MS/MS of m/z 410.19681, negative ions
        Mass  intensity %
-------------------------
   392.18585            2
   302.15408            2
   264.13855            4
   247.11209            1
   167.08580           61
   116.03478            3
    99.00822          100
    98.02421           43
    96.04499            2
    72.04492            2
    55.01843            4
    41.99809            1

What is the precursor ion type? [M-H]-. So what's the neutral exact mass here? 411.2046. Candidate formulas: C12H29F4N7O2S (+0.3 ppm), C16H30F5NO5 (-0.8 ppm), C24H29NO5 (-1.2 ppm); 38 CHNOPSFCl formulas within 5 ppm. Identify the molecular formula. C24H29NO5. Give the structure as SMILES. CCOC(=O)C(C)CC(Cc1ccc(-c2ccccc2)cc1)NC(=O)CCC(=O)O. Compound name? Sacubitril. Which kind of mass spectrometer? Orbitrap ID-X. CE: 30% (normalized).
